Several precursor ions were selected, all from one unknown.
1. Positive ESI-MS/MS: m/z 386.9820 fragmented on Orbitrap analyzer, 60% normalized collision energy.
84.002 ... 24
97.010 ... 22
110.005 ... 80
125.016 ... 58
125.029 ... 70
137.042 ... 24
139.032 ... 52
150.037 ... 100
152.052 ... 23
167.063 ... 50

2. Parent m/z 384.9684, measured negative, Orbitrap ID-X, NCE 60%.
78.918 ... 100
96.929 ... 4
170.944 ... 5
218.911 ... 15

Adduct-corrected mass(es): 385.9747 from 386.9820 as [M+H]+, 385.9757 from 384.9684 as [M-H]-.
FORMULA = C14H15BrN2O2S2
FRAGMENTS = from the [M-H]- precursor, 218.911 C6H4BrO2S-; 78.918 Br-
SMILES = CC(C)C(=NNS(=O)(=O)c1ccc(Br)cc1)c1cccs1
